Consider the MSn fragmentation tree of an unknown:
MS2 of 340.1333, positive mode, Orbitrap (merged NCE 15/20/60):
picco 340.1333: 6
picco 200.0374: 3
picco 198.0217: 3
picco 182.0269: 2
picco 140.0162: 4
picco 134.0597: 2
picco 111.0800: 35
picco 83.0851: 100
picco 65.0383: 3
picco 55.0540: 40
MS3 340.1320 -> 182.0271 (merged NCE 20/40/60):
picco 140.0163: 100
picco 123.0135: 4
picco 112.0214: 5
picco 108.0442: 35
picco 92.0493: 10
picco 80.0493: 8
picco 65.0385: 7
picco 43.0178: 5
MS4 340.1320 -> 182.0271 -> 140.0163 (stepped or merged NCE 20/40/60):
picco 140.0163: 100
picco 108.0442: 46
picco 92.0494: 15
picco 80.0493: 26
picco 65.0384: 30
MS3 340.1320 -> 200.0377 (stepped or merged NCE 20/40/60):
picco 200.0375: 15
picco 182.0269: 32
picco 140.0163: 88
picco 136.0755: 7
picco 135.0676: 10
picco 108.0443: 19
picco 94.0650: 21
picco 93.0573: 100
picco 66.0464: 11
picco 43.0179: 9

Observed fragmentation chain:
C15H22N3O4S+ -(C7H14N2O2)-> C8H8NO2S+ -(C2H2O)-> C6H6NOS+
C15H22N3O4S+ -(C7H12N2O)-> C8H10NO3S+
Q: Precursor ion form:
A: [M+H]+
Q: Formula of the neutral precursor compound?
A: C15H21N3O4S
Q: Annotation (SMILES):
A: O=C(C)Nc1ccc(S(=O)(=O)NNC(=O)C2CCCCC2)cc1
